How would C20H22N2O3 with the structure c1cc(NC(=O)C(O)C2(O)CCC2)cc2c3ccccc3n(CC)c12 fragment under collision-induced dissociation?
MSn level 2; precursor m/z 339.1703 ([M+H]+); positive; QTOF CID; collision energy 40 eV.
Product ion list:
strong | 209.108 [C14H13N2+]
medium | 211.123 [C14H15N2+],208.064 [C13H8N2O+],195.095,237.103 [C15H13N2O+],209.071 [C13H9N2O+],182.085 [C12H10N2+],181.077 [C12H9N2+]
weak | 247.123 [C17H15N2+],275.117 [C18H15N2O+],274.109 [C18H14N2O+],194.091
